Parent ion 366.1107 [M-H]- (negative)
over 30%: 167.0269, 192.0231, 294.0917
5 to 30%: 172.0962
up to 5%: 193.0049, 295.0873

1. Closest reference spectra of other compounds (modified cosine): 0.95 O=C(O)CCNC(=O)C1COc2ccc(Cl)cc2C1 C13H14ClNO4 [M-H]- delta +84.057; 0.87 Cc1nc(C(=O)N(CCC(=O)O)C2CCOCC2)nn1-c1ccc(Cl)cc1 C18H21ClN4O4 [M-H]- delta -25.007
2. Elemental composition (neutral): C18H22ClNO5
3. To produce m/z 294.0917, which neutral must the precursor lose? C3H4O2
4. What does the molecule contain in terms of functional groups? carboxylic acid; amide; benzene ring; aryl chloride
5. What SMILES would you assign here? O=C(O)CCN(C(=O)C1COc2ccc(Cl)cc2C1)C1CCOCC1
6. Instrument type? Bruker timsTOF Pro 2
7. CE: 40 eV
8. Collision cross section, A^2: 199.4
